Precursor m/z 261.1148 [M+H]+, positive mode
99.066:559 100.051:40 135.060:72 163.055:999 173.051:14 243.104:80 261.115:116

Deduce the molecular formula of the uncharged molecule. C13H13FN4O
Parent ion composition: C13H14FN4O+
Which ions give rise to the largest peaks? 243.104 C13H12FN4+, 163.055 C10H8FO+, 99.066 C3H7N4+
Functional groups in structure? amide, benzene ring, aryl fluoride
What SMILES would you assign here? O=C(NCc1ncn[nH]1)C1CC1c1ccc(F)cc1
Which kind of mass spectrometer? Orbitrap ID-X
CE: 20% (normalized)
